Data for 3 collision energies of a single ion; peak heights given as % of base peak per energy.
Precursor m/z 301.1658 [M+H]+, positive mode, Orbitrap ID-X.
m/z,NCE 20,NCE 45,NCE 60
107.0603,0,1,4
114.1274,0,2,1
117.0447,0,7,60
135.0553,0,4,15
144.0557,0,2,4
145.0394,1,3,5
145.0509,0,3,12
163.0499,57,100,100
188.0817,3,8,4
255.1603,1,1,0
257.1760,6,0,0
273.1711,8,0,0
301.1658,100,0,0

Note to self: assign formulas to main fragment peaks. 135.0553 C7H7N2O+; 117.0447 C7H5N2+. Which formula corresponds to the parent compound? C16H20N4O2. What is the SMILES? CC(C)CC1C(=O)NCCN1C(=O)c1cc2cnccc2[nH]1.
